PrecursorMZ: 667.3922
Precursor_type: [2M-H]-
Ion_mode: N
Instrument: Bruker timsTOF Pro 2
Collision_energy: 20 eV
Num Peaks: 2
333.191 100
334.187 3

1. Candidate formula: C17H26N4O3
2. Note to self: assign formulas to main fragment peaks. 333.191 C17H25N4O3-
